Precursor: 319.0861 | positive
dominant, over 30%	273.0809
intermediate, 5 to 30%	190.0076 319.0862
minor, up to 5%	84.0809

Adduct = [M+H]+
Formula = C14H14N4O3S
Fragments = 273.0809 C13H13N4OS+; 190.0076 C8H4N3OS+
Smiles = O=C(O)C1CCCCN1C(=O)c1csc(-c2ncccn2)n1
Instrument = Bruker timsTOF Pro 2
Collision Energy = 20 eV
Ccs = 170.5
